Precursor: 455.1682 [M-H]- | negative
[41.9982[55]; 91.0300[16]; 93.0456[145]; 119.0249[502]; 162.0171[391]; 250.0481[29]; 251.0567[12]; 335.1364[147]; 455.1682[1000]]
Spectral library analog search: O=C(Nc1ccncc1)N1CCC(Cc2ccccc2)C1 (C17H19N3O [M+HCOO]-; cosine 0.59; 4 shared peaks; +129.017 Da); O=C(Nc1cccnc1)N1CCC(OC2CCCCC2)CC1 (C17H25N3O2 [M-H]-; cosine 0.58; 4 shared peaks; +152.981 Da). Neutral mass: 456.1773. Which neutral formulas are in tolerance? C22H25FN6O2S (+2.4 ppm), C24H23F3N4O2 (-4.0 ppm), C19H29N4O7P (-4.2 ppm), C26H30Cl2N2O (+4.3 ppm); 119 CHNOPSFCl formulas within 5 ppm. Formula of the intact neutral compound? C24H23F3N4O2. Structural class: Organoheterocyclic compounds > Piperidines > Benzylpiperidines. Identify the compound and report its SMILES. O=C(Nc1cccnc1)N1CCC(Cc2cccc(Oc3ccc(C(F)(F)F)cn3)c2)CC1. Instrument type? Orbitrap ID-X. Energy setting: NCE 20/45/60 merged.
